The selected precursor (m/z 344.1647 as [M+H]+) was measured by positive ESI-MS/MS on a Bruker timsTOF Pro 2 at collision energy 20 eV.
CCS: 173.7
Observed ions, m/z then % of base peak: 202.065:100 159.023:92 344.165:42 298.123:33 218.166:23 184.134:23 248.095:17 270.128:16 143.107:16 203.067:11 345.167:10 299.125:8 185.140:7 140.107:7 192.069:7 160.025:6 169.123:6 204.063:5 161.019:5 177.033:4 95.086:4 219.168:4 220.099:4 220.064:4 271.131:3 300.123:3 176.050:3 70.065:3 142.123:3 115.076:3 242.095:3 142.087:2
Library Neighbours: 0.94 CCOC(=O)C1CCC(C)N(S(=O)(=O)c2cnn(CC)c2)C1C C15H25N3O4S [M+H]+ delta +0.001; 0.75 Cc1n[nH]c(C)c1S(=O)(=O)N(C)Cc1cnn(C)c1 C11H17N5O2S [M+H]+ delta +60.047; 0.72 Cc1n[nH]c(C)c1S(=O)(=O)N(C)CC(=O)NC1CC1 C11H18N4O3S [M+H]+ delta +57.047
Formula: C15H25N3O4S
Precursor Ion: C15H26N3O4S+
Neutral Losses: C2H6O (ethanol) to 298.123
Smiles: CCOC(=O)C1CCC(C)N(S(=O)(=O)c2cnn(C)c2C)C1C
